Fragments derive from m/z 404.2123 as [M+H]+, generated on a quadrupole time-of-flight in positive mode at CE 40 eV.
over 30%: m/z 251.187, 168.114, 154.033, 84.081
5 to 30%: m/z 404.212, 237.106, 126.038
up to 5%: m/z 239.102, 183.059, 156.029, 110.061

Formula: C20H29N5O2S
Smiles: CCc1nc(CC(=O)N2CCCC(n3ncc(N(C)C(C)C)cc3=O)C2)cs1
